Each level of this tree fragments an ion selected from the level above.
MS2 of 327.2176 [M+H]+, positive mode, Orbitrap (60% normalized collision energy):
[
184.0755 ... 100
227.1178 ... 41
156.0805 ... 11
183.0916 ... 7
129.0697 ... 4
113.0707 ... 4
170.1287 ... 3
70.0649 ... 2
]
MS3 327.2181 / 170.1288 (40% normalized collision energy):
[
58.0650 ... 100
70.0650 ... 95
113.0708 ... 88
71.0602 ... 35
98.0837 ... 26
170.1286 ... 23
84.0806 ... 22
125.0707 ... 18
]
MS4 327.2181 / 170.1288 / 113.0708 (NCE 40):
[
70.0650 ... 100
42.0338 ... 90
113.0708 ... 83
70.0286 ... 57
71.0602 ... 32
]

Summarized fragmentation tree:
C19H27N4O+, minus C11H11N gives C8H16N3O+, minus C3H7N gives C5H9N2O+
1. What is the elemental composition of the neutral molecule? C19H26N4O
2. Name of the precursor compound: 1-METHYL-N-[2-(4-METHYLPIPERAZIN-1-YL)ETHYL]-4-PHENYL-1H-PYRROLE-2-CARBOXAMIDE
3. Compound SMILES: CN1CCN(CCNC(=O)c2cc(-c3ccccc3)cn2C)CC1
